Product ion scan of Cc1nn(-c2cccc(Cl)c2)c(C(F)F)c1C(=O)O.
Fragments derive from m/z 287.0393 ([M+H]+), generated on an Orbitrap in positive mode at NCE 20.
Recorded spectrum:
287.0392	100
246.0193	12
